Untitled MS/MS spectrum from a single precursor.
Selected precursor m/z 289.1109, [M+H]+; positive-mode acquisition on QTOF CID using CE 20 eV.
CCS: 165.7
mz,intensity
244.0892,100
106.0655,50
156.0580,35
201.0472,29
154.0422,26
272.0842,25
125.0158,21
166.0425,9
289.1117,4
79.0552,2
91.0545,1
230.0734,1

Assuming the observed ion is [M+H]+, M is 289.1109 - 1.0073 = 288.1036 Da.
Of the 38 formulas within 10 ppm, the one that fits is C16H17ClN2O (+2.4 ppm, RDBE 9).
MS2 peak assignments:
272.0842 C16H15ClNO+, loss of ammonia (H3N)
244.0892 C15H15ClN+, loss of formamide (or NH3 + CO) (CH3NO)
166.0425 C9H9ClN+, loss of C7H9NO
156.0580 C8H11ClN+, loss of C8H7NO
154.0422 C8H9ClN+, loss of C8H9NO
125.0158 C7H6Cl+, loss of C9H12N2O; chlorobenzyl
106.0655 C7H8N+, loss of C9H10ClNO
So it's CN(Cc1ccccc1Cl)C(=O)C(N)c1ccccc1, which fits C16H17ClN2O.
